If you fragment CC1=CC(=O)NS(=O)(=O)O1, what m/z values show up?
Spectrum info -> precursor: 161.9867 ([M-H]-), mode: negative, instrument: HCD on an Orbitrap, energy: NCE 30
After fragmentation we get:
# large
82.029 [C4H4NO-]
# medium
77.965 [NO2S-]
# small
40.019 [C2H2N-]; 70.029 [C3H4NO-]; 161.986 [C4H4NO4S-]
